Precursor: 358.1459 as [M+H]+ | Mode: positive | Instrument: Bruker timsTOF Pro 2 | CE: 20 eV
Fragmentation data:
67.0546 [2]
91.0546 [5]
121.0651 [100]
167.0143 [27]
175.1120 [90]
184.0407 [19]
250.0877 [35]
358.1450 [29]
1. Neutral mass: 357.1376
2. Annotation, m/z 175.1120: C12H15O+
3. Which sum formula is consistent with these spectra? C20H20FNO4
4. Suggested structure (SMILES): COc1ccccc1C1(CNC(=O)c2ccc(C(=O)O)cc2F)CCC1
